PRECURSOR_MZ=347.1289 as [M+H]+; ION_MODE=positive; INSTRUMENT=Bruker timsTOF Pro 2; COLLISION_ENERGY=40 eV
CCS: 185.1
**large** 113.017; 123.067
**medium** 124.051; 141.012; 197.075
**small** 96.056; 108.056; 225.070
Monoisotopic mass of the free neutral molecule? 346.1212. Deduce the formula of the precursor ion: C15H19N6O2S+. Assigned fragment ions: 197.075 C9H13N2OS+, 123.067 C5H7N4+, 113.017 C4H5N2S+. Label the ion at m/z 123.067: C5H7N4+. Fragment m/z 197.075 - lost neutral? C6H6N4O. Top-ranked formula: C15H18N6O2S. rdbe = 10. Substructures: amide, pyrazole, thiazole. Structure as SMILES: c1(NC(=O)C(C)(C)C)nc(Cc2nc(-c3ccnn3C)no2)cs1. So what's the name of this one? 2,2-dimethyl-N-(4-{[3-(1-methyl-1H-pyrazol-5-yl)-1,2,4-oxadiazol-5-yl]methyl}-1,3-thiazol-2-yl)propanamide.
